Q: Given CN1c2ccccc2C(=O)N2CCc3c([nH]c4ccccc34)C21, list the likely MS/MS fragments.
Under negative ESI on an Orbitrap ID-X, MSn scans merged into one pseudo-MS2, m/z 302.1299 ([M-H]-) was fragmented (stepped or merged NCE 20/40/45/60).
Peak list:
#m/z,intensidad,asignación
116.0505,14,C8H6N-
140.0505,3,C10H6N-
141.0458,4,C9H5N2-
142.0661,56,C10H8N-
154.0535,4,C10H6N2-
169.0769,100,C11H9N2-
302.1287,28,C19H16N3O-
